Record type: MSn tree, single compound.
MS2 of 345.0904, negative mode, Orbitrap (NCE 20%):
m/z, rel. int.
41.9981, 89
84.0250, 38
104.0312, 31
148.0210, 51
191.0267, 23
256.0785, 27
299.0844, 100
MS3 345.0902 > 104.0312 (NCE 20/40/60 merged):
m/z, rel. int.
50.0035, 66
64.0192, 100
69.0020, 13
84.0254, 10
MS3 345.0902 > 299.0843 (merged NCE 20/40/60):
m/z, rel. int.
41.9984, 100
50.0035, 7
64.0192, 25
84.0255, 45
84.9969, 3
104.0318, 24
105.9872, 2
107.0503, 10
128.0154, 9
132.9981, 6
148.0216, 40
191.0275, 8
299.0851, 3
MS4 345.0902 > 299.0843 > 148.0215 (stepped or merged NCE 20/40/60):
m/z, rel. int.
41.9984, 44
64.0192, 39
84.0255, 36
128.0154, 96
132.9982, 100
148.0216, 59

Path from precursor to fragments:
C14H15F2N2O6- -(C10H11NO6)-> C4H4F2N-
C14H15F2N2O6- -(CH2O2)-> C13H13F2N2O4- -(C8H9NO2)-> C5H4F2NO2-
{"adduct": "[M+HCOO]-", "formula": "C13H14F2N2O4", "smiles": "NC(=O)C(F)(F)C1(O)CN(C(=O)OCc2ccccc2)C1"}
